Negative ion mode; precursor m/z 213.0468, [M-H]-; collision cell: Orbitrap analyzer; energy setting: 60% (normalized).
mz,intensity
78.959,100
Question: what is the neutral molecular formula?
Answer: C5H15N2O3PS
Question: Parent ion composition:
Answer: C5H14N2O3PS-
Question: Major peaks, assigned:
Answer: 78.959 O3P-
Question: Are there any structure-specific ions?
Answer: 78.959 = metaphosphate
Question: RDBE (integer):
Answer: 0
Question: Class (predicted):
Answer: Organophosphorus compounds > Organothiophosphorus compounds
Question: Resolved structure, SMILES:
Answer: NCCCNCCSP(=O)(O)O
Question: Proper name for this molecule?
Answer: amifostine
